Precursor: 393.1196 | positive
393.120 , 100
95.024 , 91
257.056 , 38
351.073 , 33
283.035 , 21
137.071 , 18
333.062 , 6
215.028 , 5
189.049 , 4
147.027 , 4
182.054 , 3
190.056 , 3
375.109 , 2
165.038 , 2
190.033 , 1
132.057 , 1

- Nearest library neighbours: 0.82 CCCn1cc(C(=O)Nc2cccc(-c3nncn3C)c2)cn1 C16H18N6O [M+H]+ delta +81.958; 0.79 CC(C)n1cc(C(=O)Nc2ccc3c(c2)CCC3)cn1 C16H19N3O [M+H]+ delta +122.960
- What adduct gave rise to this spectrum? [M+H]+
- Which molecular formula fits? C18H18F2N4O2S
- What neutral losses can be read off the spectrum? C3H6 (propene) to 351.073
- Sum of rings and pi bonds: 11
- Molecular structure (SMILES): Cc1sc(NC(=O)c2ccnn2C(C)C)nc1-c1ccc(OC(F)F)cc1
- MS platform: Bruker timsTOF Pro 2
- Collision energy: stepped 20/40/60 eV
- CCS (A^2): 198.8
